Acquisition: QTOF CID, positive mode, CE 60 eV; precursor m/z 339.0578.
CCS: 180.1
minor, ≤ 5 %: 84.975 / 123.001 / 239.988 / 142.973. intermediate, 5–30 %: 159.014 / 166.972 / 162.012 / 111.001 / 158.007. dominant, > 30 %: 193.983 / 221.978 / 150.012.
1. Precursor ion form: [M+H]+
2. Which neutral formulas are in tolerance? C10H12F2N4O5S (+2.6 ppm), C15H15ClN2O3S (+3.9 ppm), C9H16F2O9S (+6.5 ppm), C8H16ClFN2O9 (-6.8 ppm); 126 CHNOPSFCl formulas within 10 ppm
3. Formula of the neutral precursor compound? C15H15ClN2O3S
4. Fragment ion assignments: 221.978 C10H5ClNOS+, 193.983 C9H5ClNS+, 159.014 C9H5NS+, 158.007 C9H4NS+, 123.001 C5H3N2S+, 111.001 C4H3N2S+
5. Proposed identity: 3-{[2-(4-chlorophenyl)-1,3-thiazol-4-yl]formamido}-2-methylbutanoic acid
6. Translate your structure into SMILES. CC(NC(=O)c1csc(-c2ccc(Cl)cc2)n1)C(C)C(=O)O
